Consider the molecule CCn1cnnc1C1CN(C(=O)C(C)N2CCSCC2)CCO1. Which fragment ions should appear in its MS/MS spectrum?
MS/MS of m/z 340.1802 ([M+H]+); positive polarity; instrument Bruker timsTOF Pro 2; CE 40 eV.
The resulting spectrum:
INTENSE, >30%: [130.069]
MODERATE, 5-30%: [102.038, 132.065]
FAINT, <5%: [74.006, 183.125]
